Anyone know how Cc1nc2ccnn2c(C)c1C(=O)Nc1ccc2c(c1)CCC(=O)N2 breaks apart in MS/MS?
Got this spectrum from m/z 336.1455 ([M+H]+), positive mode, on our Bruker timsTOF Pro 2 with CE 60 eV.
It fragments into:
mz_array = [146.072,108.056,174.066,119.061,80.050,94.040,81.057,118.065,92.050,78.034,117.057,105.045,91.054,81.045,106.041,187.088,69.044,133.076,104.051,93.045];
intensity_array = [100,90,89,84,70,31,29,29,27,22,15,15,15,14,12,11,9,8,8,7];
label = ["C8H8N3+","","C9H8N3O+","C7H7N2+","","","","C8H8N+","C6H6N+","","C8H7N+","C6H5N2+","C7H7+","","","","","C8H9N2+","C7H6N+",""]
Collision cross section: 190.0
